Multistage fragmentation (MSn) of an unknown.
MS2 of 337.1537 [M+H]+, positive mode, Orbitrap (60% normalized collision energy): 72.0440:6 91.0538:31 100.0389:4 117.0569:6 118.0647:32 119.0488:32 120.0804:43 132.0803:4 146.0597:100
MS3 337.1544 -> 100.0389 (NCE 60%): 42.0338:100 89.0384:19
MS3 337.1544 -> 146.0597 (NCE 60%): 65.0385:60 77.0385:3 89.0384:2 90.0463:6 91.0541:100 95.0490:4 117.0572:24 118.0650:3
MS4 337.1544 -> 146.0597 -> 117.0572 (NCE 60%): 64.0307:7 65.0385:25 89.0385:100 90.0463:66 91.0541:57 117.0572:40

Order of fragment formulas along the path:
C20H21N2O3+ -(C16H15NO)-> C4H6NO2+
C20H21N2O3+ -(C11H13NO2)-> C9H8NO+ -(CHO)-> C8H7N+
Give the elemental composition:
C20H20N2O3
Resolved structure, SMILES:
CN1C(=O)COC(C(=O)N2Cc3ccccc3C2)C1c1ccccc1
